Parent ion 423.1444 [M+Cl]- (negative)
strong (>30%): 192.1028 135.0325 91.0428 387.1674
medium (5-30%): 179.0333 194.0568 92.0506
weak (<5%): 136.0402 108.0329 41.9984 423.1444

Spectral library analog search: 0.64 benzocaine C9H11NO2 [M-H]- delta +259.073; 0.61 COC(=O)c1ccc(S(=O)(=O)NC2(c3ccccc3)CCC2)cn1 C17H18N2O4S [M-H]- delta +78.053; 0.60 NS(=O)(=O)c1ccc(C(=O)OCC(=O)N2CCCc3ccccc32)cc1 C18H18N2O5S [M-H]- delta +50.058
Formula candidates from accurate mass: C19H24N4O5 (+0.8 ppm), C16H33FO5S2 (-0.9 ppm), C14H27F3N4O3S (-1.5 ppm), C17H29N2O6P (-3.4 ppm), C12H21FN10O4 (+4.8 ppm); 49 CHNOPSFCl formulas within 5 ppm
So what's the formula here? C19H24N4O5
Major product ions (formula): 387.1674 C19H23N4O5-, 194.0568 C8H8N3O3-, 192.1028 C11H14NO2-, 136.0402 C7H6NO2-, 92.0506 C6H6N-, 91.0428 C6H5N-
Which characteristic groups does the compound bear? ester; amide; methoxy; benzene ring; pyrazole
Structure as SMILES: n1(C)cc(C(=O)NCC(=O)Nc2ccc(C(=O)OCCCC)cc2)c(OC)n1
MS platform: Orbitrap ID-X, MSn scans merged into one pseudo-MS2
Energy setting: stepped or merged NCE 15/20/40/60
